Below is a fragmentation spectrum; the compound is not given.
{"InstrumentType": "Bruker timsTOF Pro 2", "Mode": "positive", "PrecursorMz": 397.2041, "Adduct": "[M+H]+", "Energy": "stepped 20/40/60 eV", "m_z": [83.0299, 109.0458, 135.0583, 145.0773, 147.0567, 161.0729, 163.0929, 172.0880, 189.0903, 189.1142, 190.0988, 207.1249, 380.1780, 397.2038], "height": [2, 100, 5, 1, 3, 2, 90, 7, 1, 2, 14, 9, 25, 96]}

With [M+H]+ as the ion type, we get M = 397.2041 - 1.0073 = 396.1968.
formula_candidates=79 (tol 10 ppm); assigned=C22H25FN4O2; error=+1.7 ppm; rdbe=12
The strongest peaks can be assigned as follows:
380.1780 C22H23FN3O2+, loss of ammonia (H3N)
163.0929 C11H12F+, loss of C11H14N4O2
109.0458 C7H6F+, loss of C15H20N4O2; fluorobenzyl
Best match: NC(=O)c1cccnc1N1CCN(C(=O)C2(c3cccc(F)c3)CCCC2)CC1 [C22H25FN4O2]
